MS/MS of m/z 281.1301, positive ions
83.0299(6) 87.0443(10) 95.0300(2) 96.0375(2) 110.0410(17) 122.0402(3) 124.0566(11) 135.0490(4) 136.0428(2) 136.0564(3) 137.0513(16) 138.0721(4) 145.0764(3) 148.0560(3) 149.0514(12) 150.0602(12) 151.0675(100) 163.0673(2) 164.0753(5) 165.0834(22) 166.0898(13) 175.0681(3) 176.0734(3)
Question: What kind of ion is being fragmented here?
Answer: [M+H]+
Question: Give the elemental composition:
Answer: C14H17FN2O3
Question: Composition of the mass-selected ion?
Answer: C14H18FN2O3+
Question: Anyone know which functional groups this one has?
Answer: amide; aniline nitrogen; benzene ring; aryl fluoride
Question: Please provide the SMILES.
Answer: N1(C(=O)C2COCCO2)CCN(C)c2ccc(F)cc21
Question: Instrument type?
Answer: Bruker timsTOF Pro 2
Question: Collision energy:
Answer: 60 eV
Question: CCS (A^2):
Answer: 158.7
